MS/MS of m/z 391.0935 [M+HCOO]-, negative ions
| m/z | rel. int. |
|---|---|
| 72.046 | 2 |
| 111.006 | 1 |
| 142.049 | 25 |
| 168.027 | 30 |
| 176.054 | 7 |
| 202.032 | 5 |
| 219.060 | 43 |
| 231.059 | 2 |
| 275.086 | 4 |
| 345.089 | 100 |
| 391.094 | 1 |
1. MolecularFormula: C15H17F3N2O2S
2. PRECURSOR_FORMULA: C16H18F3N2O4S-
3. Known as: 1-[1-(1-benzothiophen-3-yl)ethyl]-3-(4,4,4-trifluoro-3-hydroxybutyl)urea
4. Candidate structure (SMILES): CC(NC(=O)NCCC(O)C(F)(F)F)c1csc2ccccc12
5. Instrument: Bruker timsTOF Pro 2
6. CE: 20 eV
7. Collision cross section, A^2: 186.1
